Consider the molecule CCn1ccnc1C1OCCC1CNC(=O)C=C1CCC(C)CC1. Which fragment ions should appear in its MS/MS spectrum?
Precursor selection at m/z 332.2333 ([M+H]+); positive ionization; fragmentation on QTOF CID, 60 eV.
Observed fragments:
[
81.071=22 (C6H9+)
91.055=20 (C7H7+)
93.071=40 (C7H9+)
109.076=16 (C6H9N2+)
109.102=29 (C8H13+)
119.061=16 (C7H7N2+)
121.077=82 (C7H9N2+)
136.100=28 (C8H12N2+)
137.105=83
148.100=22 (C9H12N2+)
149.108=58 (C9H13N2+)
167.119=100 (C9H15N2O+)
]
Ion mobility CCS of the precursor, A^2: 185.5
